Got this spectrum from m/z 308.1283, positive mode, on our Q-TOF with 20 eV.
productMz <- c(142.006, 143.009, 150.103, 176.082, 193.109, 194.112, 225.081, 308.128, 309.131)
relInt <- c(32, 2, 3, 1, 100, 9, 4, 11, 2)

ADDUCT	[M+H]+
FORMULA	C14H18ClN5O
SMILES	Cc1nc(C2CCCCN2C(=O)c2cc(Cl)cn2C)n[nH]1
